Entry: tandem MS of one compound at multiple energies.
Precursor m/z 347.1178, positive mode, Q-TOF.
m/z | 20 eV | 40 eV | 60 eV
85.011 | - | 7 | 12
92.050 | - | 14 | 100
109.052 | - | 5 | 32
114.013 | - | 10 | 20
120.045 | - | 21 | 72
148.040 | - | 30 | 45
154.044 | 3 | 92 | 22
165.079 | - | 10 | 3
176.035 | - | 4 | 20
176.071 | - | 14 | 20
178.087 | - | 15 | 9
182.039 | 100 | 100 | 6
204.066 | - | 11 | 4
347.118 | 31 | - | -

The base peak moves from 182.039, C7H8N3OS+, at the lowest energy to 92.050, C6H6N+, at the highest.
Which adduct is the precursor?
[M+H]+
Main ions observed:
204.066 C11H10NO3+; 182.039 C7H8N3OS+; 178.087 C10H12NO2+; 176.071 C10H10NO2+; 176.035 C9H6NO3+; 154.044 C6H8N3S+; 148.040 C8H6NO2+; 120.045 C7H6NO+
What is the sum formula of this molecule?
C16H18N4O3S
Propose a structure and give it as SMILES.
C=CCn1cnnc1SCC(=O)Nc1ccc2c(c1)OCCCO2
Can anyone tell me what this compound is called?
N-(3,4-dihydro-2H-1,5-benzodioxepin-7-yl)-2-{[4-(prop-2-en-1-yl)-4H-1,2,4-triazol-3-yl]sulfanyl}acetamide
